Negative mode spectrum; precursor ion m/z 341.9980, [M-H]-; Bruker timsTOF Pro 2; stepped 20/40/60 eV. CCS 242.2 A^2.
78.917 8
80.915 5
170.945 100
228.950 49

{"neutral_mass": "343.0055", "formula": "C13H14BrNO5", "precursor_ion": "C13H13BrNO5-", "fragments": "170.945 C6H4BrO-; 78.917 Br-", "diagnostic_ions": "78.917 = bromide", "smiles": "O=C(O)C1COCCN1C(=O)COc1ccc(Br)cc1"}
